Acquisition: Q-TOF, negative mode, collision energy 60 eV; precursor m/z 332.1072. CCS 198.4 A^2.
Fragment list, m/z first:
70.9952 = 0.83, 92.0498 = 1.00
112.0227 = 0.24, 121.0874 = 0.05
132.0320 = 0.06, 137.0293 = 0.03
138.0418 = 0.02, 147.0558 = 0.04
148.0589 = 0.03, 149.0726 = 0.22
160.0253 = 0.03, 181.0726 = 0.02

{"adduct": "[M-H]-", "formula": "C16H19N3O3S", "precursor_ion": "C16H18N3O3S-", "groups": "carboxylic acid, amide, pyridine, thiazole", "smiles": "Cc1nc(C)c(C(C)N(C)C(=O)c2ccc(C(=O)O)c(C)n2)s1", "name": "6-{[1-(2,4-dimethyl-1,3-thiazol-5-yl)ethyl](methyl)carbamoyl}-2-methylpyridine-3-carboxylic acid"}
